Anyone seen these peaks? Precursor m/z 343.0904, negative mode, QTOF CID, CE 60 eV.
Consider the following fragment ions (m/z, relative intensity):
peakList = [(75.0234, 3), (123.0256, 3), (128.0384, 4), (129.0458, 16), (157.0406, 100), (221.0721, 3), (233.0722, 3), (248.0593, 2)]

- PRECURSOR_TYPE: [M-H]-
- Possible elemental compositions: C18H14F2N2O3 (+1.2 ppm), C8H15F3N8O2S (-4.1 ppm), C13H14F6N2O2 (+5.0 ppm), C11H19F2N2O6P (+8.1 ppm), C9H17F5N2O6 (-8.7 ppm); 92 CHNOPSFCl formulas within 10 ppm
- Which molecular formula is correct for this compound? C18H14F2N2O3
- Which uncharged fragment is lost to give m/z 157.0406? C9H8F2O2
- SMILES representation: Cc1ncc(-c2ccc(NC(=O)c3ccc(OC(F)F)cc3)cc2)o1
